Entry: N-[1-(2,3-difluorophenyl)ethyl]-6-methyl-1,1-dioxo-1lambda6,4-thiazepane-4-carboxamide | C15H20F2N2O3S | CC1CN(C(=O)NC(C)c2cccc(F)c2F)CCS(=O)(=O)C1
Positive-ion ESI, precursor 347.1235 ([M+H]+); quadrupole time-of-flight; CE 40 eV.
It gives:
intense, above 30% of base peak: 164.074 [C6H14NO2S+]
moderate, 5-30%: 81.001 [CH5O2S+], 135.048 [C5H11O2S+], 141.051 [C8H7F2+]
faint, below 5%: 84.081 [C5H10N+], 92.017 [C2H6NOS+], 101.039, 110.061, 121.046, 122.028 [C3H8NO2S+], 190.054 [C7H12NO3S+]
Ion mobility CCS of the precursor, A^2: 172.1
